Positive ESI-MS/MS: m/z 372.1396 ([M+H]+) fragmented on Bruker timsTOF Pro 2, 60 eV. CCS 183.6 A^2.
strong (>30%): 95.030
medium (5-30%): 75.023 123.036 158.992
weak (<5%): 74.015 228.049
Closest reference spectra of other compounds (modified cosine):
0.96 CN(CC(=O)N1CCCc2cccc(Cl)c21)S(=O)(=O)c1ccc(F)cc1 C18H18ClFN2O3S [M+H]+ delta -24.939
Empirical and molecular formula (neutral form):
C16H22FN3O4S
Label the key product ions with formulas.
228.049 C10H11FNO2S+, 158.992 C6H4FO2S+, 95.030 C6H4F+, 75.023 C6H3+
What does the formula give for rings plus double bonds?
7
Deduced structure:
c1(F)ccc(S(=O)(=O)N2CCCC2C(=O)NCC(=O)N(C)CC)cc1
